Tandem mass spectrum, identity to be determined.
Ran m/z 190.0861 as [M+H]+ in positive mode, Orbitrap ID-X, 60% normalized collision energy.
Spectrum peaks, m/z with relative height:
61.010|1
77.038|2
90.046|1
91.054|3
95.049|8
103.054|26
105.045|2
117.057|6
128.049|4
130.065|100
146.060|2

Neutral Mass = 189.0790
Precursor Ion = C11H12NO2+
Fragments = 130.065 C9H8N+, 128.049 C9H6N+, 117.057 C8H7N+
Neutral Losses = C2H4O2 (acetic acid) to 130.065
Formula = C11H11NO2
Rdbe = 7
Groups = carboxylic acid; benzene ring; indole
Smiles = O=C(O)CCn1ccc2ccccc21
Name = 3-(1H-indol-1-yl)propanoic acid
